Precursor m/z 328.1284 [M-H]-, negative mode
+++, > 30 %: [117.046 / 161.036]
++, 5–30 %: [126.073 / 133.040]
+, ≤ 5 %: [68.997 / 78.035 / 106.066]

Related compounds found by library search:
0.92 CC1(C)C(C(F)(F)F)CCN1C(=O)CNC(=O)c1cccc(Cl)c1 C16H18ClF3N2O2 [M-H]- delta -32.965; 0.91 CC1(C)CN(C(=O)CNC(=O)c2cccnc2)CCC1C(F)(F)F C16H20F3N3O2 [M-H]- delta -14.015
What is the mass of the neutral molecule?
329.1351
Candidate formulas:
C15H18F3N3O2 (+1.7 ppm), C13H29ClNO2PS (+3.5 ppm), C10H19N9O2S (-7.8 ppm); 48 CHNOPSFCl formulas within 10 ppm
Chemical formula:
C15H18F3N3O2
Can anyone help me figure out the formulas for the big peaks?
161.036 C8H5N2O2-, 133.040 C7H5N2O-, 106.066 C7H8N-
Proposed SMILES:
CC1(C)C(C(F)(F)F)CCN1C(=O)CNC(=O)c1cccnc1
Instrument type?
Bruker timsTOF Pro 2
CE:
40 eV
Collision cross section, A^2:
173.6
